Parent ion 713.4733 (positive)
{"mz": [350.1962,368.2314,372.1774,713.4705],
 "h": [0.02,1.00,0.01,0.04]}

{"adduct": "[2M+Na]+", "formula": "C20H31N3O2", "fragments": "368.2314 C20H31N3NaO2+", "instrument": "Bruker timsTOF Pro 2", "collision_energy": "20 eV", "ccs": "271.7"}
